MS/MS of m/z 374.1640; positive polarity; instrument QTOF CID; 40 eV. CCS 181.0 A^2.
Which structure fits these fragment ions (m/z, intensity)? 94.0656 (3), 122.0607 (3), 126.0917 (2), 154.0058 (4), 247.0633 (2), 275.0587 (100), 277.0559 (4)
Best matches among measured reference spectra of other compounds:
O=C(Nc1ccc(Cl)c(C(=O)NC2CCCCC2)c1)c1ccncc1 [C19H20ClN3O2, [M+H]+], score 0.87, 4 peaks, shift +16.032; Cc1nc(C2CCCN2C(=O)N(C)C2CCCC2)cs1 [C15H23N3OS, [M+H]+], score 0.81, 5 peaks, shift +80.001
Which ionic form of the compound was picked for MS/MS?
[M+H]+
Anyone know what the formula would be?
C20H24ClN3O2
Annotated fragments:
275.0587 C14H12ClN2O2+; 154.0058 C7H5ClNO+; 94.0656 C6H8N+
Q: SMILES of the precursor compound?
CC1CCCCN1C(=O)c1ccc(NCc2ccn(C)c(=O)c2)cc1Cl
Substance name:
4-({[3-chloro-4-(2-methylpiperidine-1-carbonyl)phenyl]amino}methyl)-1-methyl-1,2-dihydropyridin-2-one
